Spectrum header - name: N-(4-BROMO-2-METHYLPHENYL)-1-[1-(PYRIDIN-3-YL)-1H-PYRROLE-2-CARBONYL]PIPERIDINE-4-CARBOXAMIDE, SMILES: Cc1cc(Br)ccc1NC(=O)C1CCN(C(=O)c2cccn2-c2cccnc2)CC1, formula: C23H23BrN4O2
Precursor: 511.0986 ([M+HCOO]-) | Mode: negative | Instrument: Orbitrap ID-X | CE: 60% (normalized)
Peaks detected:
41.998   6 CNO-
66.034   100
67.018   3
78.918   98
93.045   27
94.029   4
108.044   2
143.060   51
159.091   7
161.107   4
183.975   54
186.066   47
187.086   17
278.017   3
295.043   3
